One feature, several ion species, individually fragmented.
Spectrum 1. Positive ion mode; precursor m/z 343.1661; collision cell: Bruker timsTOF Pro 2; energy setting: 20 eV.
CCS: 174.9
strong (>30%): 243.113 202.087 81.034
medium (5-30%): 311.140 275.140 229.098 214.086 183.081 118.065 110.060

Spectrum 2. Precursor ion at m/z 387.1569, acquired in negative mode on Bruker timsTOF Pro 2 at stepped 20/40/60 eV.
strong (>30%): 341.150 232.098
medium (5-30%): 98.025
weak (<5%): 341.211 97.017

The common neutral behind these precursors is 342.1588 from 343.1661 as [M+H]+; 342.1587 from 387.1569 as [M+HCOO]-.
- Which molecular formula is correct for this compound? C19H22N2O4
- Major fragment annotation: from the [M+H]+ precursor, 311.140 C18H19N2O3+; 243.113 C14H15N2O2+; 202.087 C12H12NO2+; 110.060 C6H8NO+; 81.034 C5H5O+
- Connectivity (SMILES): c1ccc(CN2CC(C(=O)NCc3ccccc3COC)CC2=O)o1
